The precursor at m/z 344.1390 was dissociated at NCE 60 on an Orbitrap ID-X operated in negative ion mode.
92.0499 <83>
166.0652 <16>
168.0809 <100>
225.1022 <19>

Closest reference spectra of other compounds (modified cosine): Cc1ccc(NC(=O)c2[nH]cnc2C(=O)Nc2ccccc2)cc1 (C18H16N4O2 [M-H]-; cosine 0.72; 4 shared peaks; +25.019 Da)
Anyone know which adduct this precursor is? [M-H]-
What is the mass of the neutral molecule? 345.1477
Identify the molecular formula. C21H19N3O2
Main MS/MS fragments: 225.1022 C14H13N2O-; 168.0809 C12H10N-; 92.0499 C6H6N-
Functional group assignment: amide; urea; benzene ring
What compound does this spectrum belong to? 3-[(anilinocarbonyl)amino]-N-methyl-N-phenylbenzamide
Any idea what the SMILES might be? c1cc(NC(=O)Nc2ccccc2)cc(C(=O)N(C)c2ccccc2)c1
